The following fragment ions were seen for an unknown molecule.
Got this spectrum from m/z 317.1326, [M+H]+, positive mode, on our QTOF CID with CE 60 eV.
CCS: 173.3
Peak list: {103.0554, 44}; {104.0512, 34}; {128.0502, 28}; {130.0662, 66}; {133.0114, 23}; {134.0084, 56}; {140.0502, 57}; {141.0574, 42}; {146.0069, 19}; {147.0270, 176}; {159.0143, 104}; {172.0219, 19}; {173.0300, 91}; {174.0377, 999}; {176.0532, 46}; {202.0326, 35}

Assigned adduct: [M+H]+. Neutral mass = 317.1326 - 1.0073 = 316.1253 Da.
Elemental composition C17H20N2O2S (+2.5 ppm, RDBE 9), picked from 53 formulas within 10 ppm.
Fragment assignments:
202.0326 C11H8NOS+, loss of C6H13NO
176.0532 C10H10NS+, loss of C7H11NO2
174.0377 C10H8NS+, loss of C7H13NO2
173.0300 C10H7NS+, loss of C7H14NO2
159.0143 C9H5NS+, loss of C8H16NO2
141.0574 C10H7N+, loss of C7H14NO2S
130.0662 C9H8N+, loss of C8H13NO2S
Proposed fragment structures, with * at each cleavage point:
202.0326 *C(=O)c1cccc(-c2nc(C)cs2)c1
176.0532 *c1cccc(-c2nc(C)cs2)c1
174.0377 *c1cccc(-c2nc(C)cs2)c1
173.0300 *c1cccc(-c2nc(C)cs2)c1
Assigned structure Cc1csc(-c2cccc(C(=O)N(C)CC3(CO)CC3)c2)n1; molecular formula C17H20N2O2S.
